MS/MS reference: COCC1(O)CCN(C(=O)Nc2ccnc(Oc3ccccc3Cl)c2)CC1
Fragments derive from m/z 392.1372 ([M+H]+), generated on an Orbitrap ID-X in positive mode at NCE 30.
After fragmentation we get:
strong (>30%): 247.027 [C12H8ClN2O2+]
medium (5-30%): 128.107 [C7H14NO+] 146.117 [C7H16NO2+]
